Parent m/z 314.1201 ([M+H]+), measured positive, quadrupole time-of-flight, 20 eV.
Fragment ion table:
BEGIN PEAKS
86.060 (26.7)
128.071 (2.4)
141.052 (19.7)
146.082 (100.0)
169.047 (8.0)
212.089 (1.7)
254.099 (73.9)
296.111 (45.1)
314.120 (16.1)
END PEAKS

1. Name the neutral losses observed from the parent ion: H2O (water) to 296.111, C2H4O2 (acetic acid) to 254.099
2. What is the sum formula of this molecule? C15H17F2NO4
3. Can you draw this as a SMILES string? O=C(O)CC1COCCN1C(=O)CCc1cccc(F)c1F
